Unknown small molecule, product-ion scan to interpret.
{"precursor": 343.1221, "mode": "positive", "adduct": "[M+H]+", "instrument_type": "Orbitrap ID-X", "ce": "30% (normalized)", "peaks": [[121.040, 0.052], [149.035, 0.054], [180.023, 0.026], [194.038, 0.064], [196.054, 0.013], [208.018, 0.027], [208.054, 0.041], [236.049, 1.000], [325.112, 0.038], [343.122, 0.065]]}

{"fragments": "325.112 C17H17N4OS+, 236.049 C10H10N3O2S+, 208.054 C9H10N3OS+, 194.038 C8H8N3OS+", "formula": "C17H18N4O2S", "groups": "amide, thioether, benzene ring, furan", "smiles": "CCn1c(SCC(=O)Nc2ccccc2C)nnc1-c1ccco1", "name": "2-{[4-ethyl-5-(2-furyl)-4H-1,2,4-triazol-3-yl]sulfanyl}-N-(2-methylphenyl)acetamide"}
